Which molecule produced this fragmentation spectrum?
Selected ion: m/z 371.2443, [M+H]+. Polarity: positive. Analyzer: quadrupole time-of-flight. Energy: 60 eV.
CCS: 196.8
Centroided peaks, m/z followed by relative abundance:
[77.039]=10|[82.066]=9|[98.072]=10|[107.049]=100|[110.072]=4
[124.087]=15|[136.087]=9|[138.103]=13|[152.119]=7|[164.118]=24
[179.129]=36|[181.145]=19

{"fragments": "181.145 C9H17N4+; 179.129 C9H15N4+; 164.118 C9H14N3+; 138.103 C7H12N3+; 124.087 C6H10N3+; 107.049 C7H7O+; 98.072 C4H8N3+; 77.039 C6H5+", "formula": "C21H30N4O2", "rdbe": "9", "smiles": "c1cc(OCC(C)C)ccc1CC(=O)N1CCC(c2n[nH]c(CC)n2)CC1", "name": "1-[4-(5-ethyl-1H-1,2,4-triazol-3-yl)piperidin-1-yl]-2-[4-(2-methylpropoxy)phenyl]ethan-1-one"}
